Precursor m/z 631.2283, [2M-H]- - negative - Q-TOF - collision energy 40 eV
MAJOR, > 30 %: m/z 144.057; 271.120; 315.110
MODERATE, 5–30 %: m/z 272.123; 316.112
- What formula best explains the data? C15H16N4O4
- Can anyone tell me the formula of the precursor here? C30H31N8O8-
- Please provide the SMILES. C(C(=O)O)C1COCCN1C(=O)c1ncn(-c2ccccc2)n1
